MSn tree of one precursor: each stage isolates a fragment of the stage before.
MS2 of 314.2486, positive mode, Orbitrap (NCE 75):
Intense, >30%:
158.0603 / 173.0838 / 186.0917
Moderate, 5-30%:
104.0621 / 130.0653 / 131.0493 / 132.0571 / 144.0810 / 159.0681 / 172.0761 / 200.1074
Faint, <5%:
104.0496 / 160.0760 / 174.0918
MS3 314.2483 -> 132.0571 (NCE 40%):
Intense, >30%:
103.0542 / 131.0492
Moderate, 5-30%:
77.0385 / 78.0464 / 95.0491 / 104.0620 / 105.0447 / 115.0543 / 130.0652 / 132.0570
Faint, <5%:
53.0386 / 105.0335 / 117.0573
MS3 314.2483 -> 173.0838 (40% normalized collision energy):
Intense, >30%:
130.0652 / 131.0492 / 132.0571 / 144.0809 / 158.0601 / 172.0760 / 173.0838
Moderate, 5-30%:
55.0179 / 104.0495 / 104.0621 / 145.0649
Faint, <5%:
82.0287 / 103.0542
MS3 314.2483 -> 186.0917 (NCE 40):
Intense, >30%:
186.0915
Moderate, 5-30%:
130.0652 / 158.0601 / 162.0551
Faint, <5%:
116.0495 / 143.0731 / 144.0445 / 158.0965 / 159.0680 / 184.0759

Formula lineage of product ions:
C21H32NO+ -(C10H21)-> C11H11NO+
C21H32NO+ -(C9H20)-> C12H12NO+
adduct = [M+H]+
formula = C21H31NO
class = Quinolines and derivatives / Quinolones and derivatives
name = 1-Methyl-2-undecylquinolin-4(1H)-one
smiles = CCCCCCCCCCCc1cc(=O)c2ccccc2n1C
main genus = Tetradium
